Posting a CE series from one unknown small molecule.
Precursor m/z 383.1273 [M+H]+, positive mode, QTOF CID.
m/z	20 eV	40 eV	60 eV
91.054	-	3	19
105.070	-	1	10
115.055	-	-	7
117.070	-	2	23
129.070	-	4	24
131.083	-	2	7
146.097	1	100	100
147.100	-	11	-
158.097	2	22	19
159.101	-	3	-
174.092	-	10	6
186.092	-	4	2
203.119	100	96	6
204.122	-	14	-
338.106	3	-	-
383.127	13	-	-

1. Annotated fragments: 174.092 C11H12NO+; 158.097 C11H12N+; 146.097 C10H12N+; 129.070 C10H9+; 117.070 C9H9+; 91.054 C7H7+
2. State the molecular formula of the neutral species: C20H19ClN4O2
3. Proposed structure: NC(=O)C1(c2ccccc2)CCN(Cc2nc(-c3cccc(Cl)c3)no2)C1
4. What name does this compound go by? 1-{[3-(3-chlorophenyl)-1,2,4-oxadiazol-5-yl]methyl}-3-phenylpyrrolidine-3-carboxamide
